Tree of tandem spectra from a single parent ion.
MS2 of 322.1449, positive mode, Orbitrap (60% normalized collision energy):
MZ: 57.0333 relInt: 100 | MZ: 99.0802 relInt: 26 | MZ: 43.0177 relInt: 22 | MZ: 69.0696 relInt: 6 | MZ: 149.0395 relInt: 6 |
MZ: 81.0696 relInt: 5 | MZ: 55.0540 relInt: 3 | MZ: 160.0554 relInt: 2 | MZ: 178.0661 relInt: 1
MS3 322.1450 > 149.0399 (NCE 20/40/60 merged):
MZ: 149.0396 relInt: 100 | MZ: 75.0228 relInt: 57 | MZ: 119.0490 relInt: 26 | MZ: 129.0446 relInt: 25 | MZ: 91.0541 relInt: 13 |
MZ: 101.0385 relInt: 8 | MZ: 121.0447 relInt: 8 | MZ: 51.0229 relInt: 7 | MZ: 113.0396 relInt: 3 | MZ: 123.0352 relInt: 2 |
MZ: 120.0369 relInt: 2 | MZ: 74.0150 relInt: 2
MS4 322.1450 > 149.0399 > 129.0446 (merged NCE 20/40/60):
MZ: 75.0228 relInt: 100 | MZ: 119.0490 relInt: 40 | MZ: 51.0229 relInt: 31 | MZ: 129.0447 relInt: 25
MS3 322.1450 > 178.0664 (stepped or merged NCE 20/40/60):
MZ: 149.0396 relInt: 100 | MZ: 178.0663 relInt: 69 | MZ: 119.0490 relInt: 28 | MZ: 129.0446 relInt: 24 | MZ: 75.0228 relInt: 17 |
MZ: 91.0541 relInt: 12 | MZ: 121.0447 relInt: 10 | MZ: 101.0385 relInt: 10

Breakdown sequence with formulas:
C17H21FNO4+ -(C8H15NO3)-> C9H6FO+
C17H21FNO4+ -(C7H12O3)-> C10H9FNO+
{"adduct": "[M+H]+", "formula": "C17H20FNO4", "smiles": "CC1(C(=O)N2CCc3cc(F)c(C(=O)O)cc3C2)CCCOC1", "name": "6-fluoro-2-(3-methyloxane-3-carbonyl)-1,2,3,4-tetrahydroisoquinoline-7-carboxylic acid"}
